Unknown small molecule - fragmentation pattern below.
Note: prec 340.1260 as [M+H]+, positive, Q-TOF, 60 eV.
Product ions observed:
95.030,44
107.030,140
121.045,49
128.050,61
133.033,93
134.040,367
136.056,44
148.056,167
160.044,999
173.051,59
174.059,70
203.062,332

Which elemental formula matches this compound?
C19H15F2N3O
Identify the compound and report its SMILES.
Cc1cc(C(=O)N2CCc3cc(F)ccc32)nn1-c1ccc(F)cc1
